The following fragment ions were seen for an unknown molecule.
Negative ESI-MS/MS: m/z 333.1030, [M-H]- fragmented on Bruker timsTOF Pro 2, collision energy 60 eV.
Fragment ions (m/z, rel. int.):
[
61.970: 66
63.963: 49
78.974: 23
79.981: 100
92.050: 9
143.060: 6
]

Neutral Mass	334.1100
Precursor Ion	C15H17N4O3S-
Fragments	79.981 H2NO2S-; 63.963 O2S-; 61.970 NOS-
Formula	C15H18N4O3S
Rdbe	9
Groups	amide; sulfonamide; benzene ring; piperidine; pyrazole
Smiles	n1(-c2ccccc2)ccc(C(=O)N2CCCC(S(N)(=O)=O)C2)n1
Name	1-(1-phenyl-1H-pyrazole-3-carbonyl)piperidine-3-sulfonamide
